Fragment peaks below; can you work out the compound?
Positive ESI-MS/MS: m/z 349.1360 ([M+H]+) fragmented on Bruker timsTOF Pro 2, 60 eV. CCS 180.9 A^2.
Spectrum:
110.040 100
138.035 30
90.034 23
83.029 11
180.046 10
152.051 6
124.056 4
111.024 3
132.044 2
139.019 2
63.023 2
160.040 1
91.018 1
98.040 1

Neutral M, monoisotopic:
348.1285
Anyone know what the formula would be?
C18H18F2N2O3
Substructures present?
amide, benzene ring, aryl fluoride
Identify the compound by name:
3-acetamido-4-fluoro-N-[5-fluoro-2-(propan-2-yloxy)phenyl]benzamide
Annotation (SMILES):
CC(=O)Nc1cc(C(=O)Nc2cc(F)ccc2OC(C)C)ccc1F
